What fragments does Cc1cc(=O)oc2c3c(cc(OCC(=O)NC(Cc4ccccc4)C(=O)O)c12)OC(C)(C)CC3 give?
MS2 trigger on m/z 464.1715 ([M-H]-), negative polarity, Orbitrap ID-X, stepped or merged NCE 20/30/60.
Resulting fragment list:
# weak (up to 5%)
464.1717 [C26H26NO7-]
# strong (over 30%)
203.0337 [C11H7O4-] 259.0964 [C15H15O4-]
